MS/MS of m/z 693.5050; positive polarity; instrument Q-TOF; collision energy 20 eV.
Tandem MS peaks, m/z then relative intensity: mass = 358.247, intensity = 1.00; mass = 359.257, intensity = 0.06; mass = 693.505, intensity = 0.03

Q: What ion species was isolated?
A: [2M+Na]+
Q: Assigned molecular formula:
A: C19H33N3O2
Q: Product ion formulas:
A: 358.247 C19H33N3NaO2+
